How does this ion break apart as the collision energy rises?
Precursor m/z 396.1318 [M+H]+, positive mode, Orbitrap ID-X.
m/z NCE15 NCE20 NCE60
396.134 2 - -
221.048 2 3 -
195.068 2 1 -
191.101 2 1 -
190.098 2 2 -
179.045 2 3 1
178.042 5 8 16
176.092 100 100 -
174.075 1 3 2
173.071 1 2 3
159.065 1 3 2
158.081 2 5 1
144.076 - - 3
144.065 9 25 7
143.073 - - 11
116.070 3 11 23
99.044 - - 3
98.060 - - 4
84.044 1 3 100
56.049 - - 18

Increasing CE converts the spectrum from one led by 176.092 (C7H14NO4+) to one led by 84.044 (C4H6NO+).
- Annotate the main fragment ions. 178.042 C10H9ClN+, 176.092 C7H14NO4+, 144.065 C6H10NO3+, 143.073 C10H9N+, 116.070 C5H10NO2+, 84.044 C4H6NO+, 56.049 C3H6N+
- Provide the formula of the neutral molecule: C18H22ClN3O5
- Proposed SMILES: COC(=O)CCC(NC(=O)NCCc1c[nH]c2ccc(Cl)cc12)C(=O)OC
